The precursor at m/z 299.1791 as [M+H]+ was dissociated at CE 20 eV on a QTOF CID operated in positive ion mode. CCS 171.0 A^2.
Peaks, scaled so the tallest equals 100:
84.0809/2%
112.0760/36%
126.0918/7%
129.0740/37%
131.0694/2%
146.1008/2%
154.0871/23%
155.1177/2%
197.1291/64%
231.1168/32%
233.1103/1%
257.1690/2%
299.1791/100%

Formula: C15H26N2O2S
Smiles: CC(=O)N1CCC(C(=O)NCCSC2CCCC2)CC1
